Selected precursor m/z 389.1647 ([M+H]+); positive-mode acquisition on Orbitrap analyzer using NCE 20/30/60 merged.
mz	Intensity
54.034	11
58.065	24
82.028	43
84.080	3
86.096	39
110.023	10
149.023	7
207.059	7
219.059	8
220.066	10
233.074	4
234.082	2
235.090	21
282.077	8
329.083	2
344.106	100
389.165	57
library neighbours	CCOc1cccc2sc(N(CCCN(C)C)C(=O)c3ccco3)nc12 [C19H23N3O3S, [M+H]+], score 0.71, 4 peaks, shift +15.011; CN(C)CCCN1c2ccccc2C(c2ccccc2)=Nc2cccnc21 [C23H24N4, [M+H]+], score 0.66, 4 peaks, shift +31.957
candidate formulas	C19H24N4O3S (+1.3 ppm), C22H20F4N2 (+3.0 ppm), C15H23F2N6O2P (-3.6 ppm); 56 CHNOPSFCl formulas within 5 ppm
formula	C19H24N4O3S
precursor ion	C19H25N4O3S+
diagnostic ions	58.065 = dimethyliminium
groups	amide, methoxy, tertiary amine, benzene ring, thiazole
smiles	s1c(N(CCCN(C)C)C(=O)c2cc(C)no2)nc2c(OC)ccc(C)c12
